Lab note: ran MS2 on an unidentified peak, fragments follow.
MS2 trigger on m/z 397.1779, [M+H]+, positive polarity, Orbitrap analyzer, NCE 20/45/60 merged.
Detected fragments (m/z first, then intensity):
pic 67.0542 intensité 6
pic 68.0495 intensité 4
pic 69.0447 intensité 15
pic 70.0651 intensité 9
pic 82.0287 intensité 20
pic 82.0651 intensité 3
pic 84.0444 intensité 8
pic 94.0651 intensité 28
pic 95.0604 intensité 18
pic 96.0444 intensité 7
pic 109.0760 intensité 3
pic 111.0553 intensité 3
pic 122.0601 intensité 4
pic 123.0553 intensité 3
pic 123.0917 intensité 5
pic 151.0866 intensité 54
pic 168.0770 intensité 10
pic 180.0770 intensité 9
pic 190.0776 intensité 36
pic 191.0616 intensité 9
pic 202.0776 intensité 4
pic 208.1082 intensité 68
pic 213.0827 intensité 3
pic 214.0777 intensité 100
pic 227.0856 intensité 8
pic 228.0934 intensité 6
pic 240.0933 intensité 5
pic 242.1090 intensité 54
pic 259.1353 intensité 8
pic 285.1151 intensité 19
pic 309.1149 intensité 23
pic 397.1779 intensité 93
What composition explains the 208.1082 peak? C10H14N3O2+
Fingerprint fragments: 70.0651 = pyrrolinium (proline/pyrrolidine immonium)
Formula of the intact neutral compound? C20H21FN6O2
2D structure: Cn1c(N2CCC(Nc3nccc(-c4ccccc4F)n3)C2)cc(=O)n(C)c1=O
